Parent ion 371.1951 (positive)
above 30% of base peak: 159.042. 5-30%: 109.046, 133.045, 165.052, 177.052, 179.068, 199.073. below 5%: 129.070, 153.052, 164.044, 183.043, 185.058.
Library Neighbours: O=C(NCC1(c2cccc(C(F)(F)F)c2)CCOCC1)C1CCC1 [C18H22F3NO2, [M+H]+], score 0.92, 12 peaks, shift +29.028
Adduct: [M+H]+
Formula: C19H25F3N2O2
Fragments: 199.073 C11H10F3+, 185.058 C10H8F3+, 183.043 C10H6F3+, 159.042 C8H6F3+, 129.070 C10H9+
Smiles: CC(NC(=O)NCC1(c2cccc(C(F)(F)F)c2)CCOCC1)C1CC1
Instrument: Bruker timsTOF Pro 2
Collision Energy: 60 eV
Ccs: 182.4
